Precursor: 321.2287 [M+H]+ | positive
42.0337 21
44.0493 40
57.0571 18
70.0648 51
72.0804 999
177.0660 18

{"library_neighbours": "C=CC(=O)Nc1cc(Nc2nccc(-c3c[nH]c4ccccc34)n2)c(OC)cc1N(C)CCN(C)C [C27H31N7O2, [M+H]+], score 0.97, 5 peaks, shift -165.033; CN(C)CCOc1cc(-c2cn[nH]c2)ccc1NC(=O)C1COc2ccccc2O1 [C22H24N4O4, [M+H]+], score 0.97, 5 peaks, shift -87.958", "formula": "C17H28N4O2", "diagnostic_ions": "70.0648 = pyrrolinium (proline/pyrrolidine immonium)", "smiles": "n1ccc(CNC(=O)N2CCCC2(C)C)cc1OCCN(C)C", "instrument": "Orbitrap ID-X", "collision_energy": "NCE 60"}
